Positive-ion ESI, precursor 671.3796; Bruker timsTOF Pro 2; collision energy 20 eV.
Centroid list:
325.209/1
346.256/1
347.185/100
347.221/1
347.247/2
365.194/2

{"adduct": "[2M+Na]+", "formula": "C19H24N4O", "fragments": "347.185 C19H24N4NaO+"}
